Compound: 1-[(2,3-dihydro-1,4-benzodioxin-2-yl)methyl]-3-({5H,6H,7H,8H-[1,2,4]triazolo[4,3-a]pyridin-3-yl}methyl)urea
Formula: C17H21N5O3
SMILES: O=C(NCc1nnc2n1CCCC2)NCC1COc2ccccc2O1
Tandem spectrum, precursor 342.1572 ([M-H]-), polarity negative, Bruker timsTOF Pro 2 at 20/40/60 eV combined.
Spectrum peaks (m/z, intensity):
Dominant, over 30%: 109.029 [C6H5O2-]
Intermediate, 5 to 30%: 108.022 164.072 [C9H10NO2-] 342.163
CCS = 187.6
